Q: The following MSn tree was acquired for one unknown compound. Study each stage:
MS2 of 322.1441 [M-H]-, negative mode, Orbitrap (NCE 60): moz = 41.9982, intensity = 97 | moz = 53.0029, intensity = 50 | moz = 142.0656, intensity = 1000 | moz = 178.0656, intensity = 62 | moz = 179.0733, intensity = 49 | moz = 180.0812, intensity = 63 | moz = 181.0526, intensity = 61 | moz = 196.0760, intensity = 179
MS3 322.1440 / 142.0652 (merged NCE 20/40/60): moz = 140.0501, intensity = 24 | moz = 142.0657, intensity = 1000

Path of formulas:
C20H20NO3-, minus C10H12O3 gives C10H8N-
{"formula": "C20H21NO3", "smiles": "O=C1CC(C(=O)Nc2cccc3ccccc23)C2(CCCCC2)O1", "name": "N-(1-naphthyl)-2-oxo-1-oxaspiro[4.5]decane-4-carboxamide"}
